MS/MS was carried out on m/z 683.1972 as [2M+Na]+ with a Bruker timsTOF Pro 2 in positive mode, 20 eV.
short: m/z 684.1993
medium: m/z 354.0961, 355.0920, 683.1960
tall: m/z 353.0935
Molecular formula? C17H18N2O3S.
